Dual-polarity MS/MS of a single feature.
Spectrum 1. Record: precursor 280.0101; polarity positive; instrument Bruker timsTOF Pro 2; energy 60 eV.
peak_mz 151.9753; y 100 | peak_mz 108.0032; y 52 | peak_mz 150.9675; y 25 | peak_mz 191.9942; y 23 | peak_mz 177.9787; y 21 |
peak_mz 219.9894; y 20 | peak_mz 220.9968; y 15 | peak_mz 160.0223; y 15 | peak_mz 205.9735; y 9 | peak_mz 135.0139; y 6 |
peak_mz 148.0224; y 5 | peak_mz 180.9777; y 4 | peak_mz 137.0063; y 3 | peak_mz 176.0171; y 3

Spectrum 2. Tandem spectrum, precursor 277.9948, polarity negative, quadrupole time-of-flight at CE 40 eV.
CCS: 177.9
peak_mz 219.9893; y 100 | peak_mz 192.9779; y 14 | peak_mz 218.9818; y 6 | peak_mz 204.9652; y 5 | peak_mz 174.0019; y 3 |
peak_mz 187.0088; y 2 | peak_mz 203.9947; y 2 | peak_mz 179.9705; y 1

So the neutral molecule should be 279.0028 from 280.0101 as [M+H]+, 279.0021 from 277.9948 as [M-H]-.
Q: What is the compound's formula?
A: C12H9NO3S2
Q: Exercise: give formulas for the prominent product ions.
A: from the [M-H]- precursor, 219.9893 C10H6NOS2-; 218.9818 C10H5NOS2-; 204.9652 C9H3NOS2-
Q: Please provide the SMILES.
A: Cc1nc2c(cc(OCC(=O)O)c3ccsc32)s1
